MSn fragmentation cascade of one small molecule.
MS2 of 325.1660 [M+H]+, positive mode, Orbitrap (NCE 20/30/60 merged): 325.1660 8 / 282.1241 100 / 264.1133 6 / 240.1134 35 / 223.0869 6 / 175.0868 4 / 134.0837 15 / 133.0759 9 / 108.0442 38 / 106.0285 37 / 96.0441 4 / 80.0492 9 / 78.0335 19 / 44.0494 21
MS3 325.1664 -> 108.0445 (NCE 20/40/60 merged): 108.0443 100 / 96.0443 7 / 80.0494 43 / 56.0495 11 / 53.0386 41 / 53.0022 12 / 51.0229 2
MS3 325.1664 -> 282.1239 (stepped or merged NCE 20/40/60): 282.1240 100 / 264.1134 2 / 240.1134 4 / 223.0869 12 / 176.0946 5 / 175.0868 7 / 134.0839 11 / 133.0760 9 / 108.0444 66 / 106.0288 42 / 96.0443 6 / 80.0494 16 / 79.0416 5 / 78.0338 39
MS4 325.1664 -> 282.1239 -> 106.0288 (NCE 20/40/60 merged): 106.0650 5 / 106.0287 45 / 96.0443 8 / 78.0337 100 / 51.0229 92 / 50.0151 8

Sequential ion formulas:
C18H21N4O2+ -(C12H15N3O)-> C6H6NO+
C18H21N4O2+ -(C2H5N)-> C16H16N3O2+ -(C10H12N2O)-> C6H4NO+
MolecularFormula: C18H20N4O2. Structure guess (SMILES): CC(N)CC(=O)Nc1ccc2c(c1)CCN2C(=O)c1cccnc1.
